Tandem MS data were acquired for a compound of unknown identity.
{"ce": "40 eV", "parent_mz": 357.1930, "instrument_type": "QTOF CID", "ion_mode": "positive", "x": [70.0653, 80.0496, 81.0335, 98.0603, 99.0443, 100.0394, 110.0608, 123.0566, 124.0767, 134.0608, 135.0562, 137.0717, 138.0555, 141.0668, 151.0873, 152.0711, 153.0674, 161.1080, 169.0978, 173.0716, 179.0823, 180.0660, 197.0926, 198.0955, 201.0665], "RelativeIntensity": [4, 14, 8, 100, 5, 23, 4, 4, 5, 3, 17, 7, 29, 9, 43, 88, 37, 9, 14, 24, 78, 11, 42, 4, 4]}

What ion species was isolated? [M+H]+. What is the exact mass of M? 356.1848. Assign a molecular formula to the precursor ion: C19H25N4O3+. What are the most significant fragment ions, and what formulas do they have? 179.0823 C9H11N2O2+; 152.0711 C8H10NO2+; 98.0603 C5H8NO+. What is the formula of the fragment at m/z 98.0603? C5H8NO+. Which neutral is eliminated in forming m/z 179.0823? C10H14N2O. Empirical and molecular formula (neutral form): C19H24N4O3. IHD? 10. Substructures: amide, lactam, benzene ring. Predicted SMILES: c1(-c2ccc(C(C)C)cc2)noc(CCC(=O)NC2CCC(=O)NC2)n1.
